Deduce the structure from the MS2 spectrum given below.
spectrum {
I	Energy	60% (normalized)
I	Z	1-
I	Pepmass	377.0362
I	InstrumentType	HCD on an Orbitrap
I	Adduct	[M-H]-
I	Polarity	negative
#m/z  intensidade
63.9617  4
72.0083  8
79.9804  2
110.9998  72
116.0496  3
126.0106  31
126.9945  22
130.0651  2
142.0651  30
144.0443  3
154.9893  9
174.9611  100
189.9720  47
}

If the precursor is [M-H]-, then M = 377.0362 + 1.0073 = 378.0435 Da.
Entry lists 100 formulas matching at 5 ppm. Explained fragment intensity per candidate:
C12H16Cl2N6O2S +0.6 ppm, 100%
C11H16ClN6O3PS +1.1 ppm, 100%
C16H15N2O5PS -1.2 ppm, 100%
C17H15ClN2O4S -1.7 ppm, 100%
Fragment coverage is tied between C17H15ClN2O4S and C12H16Cl2N6O2S; the assignment is C17H15ClN2O4S (-1.7 ppm, RDBE 11).
Annotated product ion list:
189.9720 C6H5ClNO2S-, loss of C11H9NO2
174.9611 C6H4ClO2S-, loss of C11H10N2O2
142.0651 C10H8N-, loss of C7H6ClNO4S
116.0496 C8H6N-, loss of C9H8ClNO4S
110.9998 C6H4Cl-, loss of C11H10N2O4S
72.0083 C2H2NO2-, loss of C15H12ClNO2S
63.9617 O2S-, loss of C17H14ClN2O2
Taken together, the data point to O=C(O)C(Cc1c[nH]c2ccccc12)NS(=O)(=O)c1ccc(Cl)cc1 (C17H15ClN2O4S).
